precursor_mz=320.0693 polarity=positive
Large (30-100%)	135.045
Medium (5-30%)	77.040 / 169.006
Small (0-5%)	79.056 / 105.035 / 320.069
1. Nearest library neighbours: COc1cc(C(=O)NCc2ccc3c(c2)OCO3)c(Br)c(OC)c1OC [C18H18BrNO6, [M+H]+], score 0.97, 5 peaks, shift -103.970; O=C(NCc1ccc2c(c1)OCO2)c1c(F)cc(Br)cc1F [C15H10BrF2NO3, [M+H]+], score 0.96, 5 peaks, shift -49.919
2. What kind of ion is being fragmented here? [M+H]+
3. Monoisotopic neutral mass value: 319.0611
4. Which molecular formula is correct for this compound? C16H14ClNO4
5. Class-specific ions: 135.045 = methylenedioxybenzyl or methoxybenzoyl, 105.035 = benzoyl, 77.040 = phenyl
6. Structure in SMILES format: c1(C(=O)NCc2ccc3c(c2)OCO3)c(Cl)cccc1OC
7. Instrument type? Bruker timsTOF Pro 2
8. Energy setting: stepped 20/40/60 eV
9. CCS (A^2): 170.4
